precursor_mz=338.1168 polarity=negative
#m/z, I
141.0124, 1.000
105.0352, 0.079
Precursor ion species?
[M-H]-
What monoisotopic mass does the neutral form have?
339.1237
Which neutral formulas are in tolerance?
C17H22ClNO4 (+1.0 ppm), C10H19ClFN7O3 (+5.6 ppm), C13H26NO5PS (-8.4 ppm), C14H26ClNO4S (-8.9 ppm); 59 CHNOPSFCl formulas within 10 ppm
What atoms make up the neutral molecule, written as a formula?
C17H22ClNO4
Compute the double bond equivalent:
7
Structure, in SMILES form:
Cc1cc(Cl)ccc1OCC(=O)NC1CC(O)C12CCOCC2
Instrument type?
Bruker timsTOF Pro 2
Collision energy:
60 eV
Collision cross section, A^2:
179.9
